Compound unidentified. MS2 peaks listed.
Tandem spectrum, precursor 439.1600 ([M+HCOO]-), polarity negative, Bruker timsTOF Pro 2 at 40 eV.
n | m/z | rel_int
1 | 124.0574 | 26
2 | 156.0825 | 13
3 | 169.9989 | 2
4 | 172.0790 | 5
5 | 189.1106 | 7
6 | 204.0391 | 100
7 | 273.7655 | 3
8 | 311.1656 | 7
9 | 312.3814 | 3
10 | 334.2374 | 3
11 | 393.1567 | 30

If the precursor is [M+HCOO]-, then M = 439.1600 - 44.9982 = 394.1618 Da.
Elemental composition C19H21F3N4O2 (+0.3 ppm, RDBE 10), picked from 123 formulas within 10 ppm.
Fragments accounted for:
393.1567 C19H20F3N4O2-, loss of formic acid from the adduct (CH2O2)
311.1656 C18H20FN4-, loss of C2H2F2O4
204.0391 C7H5F3N3O-, loss of C13H17NO3
Assign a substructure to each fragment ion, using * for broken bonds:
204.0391 *C(=O)NCc1cn(C)nc1C(F)(F)F
It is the C19H21F3N4O2 compound drawn as c12ccc(OC)cc1C1(CC1)CN(C(=O)NCc1cn(C)nc1C(F)(F)F)C2.
